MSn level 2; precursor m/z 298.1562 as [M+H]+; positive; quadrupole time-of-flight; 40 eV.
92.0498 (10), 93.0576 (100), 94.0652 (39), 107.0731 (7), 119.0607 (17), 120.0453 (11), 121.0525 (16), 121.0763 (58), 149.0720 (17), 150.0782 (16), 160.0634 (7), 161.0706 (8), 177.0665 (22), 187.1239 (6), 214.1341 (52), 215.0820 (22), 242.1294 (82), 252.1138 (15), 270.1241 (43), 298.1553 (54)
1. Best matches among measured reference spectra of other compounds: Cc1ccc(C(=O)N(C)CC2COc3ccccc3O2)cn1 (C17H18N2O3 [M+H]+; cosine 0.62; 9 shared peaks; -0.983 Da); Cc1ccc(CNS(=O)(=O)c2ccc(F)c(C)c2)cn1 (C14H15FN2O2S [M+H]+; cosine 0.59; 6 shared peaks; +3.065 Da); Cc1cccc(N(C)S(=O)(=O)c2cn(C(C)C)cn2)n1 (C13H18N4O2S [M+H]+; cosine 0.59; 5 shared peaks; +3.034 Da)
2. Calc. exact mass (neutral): 297.1477
3. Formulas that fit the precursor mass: C14H20FN3O3 (+0.2 ppm), C17H19N3O2 (+4.0 ppm), C12H17F2N7 (-8.2 ppm); 22 CHNOPSFCl formulas within 10 ppm
4. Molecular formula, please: C17H19N3O2
5. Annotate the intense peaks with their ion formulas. 242.1294 C14H16N3O+, 121.0763 C7H9N2+, 93.0576 C6H7N+
6. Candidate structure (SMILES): Cc1cc(-c2nc(C(=O)N3CCCC34CCC4)co2)ccn1
